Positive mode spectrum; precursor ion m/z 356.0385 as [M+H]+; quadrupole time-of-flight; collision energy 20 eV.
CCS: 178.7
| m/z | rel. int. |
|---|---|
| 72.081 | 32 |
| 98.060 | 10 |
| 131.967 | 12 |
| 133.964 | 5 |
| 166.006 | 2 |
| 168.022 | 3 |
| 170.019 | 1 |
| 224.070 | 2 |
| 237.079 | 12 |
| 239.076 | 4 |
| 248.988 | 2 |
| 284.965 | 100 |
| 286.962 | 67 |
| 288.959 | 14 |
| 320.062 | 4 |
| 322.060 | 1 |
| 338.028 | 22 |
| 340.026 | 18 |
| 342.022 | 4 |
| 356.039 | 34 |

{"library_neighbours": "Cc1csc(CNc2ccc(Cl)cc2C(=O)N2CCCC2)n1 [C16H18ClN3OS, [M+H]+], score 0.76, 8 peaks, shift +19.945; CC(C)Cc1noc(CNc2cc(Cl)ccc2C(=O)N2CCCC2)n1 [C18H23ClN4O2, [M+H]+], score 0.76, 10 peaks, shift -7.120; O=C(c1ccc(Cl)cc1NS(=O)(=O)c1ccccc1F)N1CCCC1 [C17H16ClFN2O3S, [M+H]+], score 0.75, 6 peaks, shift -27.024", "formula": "C15H15Cl2N3OS", "precursor_ion": "C15H16Cl2N3OS+", "fragments": "338.028 C15H14Cl2N3S+, 284.965 C11H7Cl2N2OS+, 237.079 C12H14ClN2O+, 131.967 C4H3ClNS+, 72.081 C4H10N+", "rdbe": "9", "groups": "amide; aniline nitrogen; benzene ring; pyrrolidine; thiazole; aryl chloride", "smiles": "N(Cc1ncc(Cl)s1)c1ccc(Cl)cc1C(=O)N1CCCC1", "name": "4-chloro-N-[(5-chloro-1,3-thiazol-2-yl)methyl]-2-(pyrrolidine-1-carbonyl)aniline"}
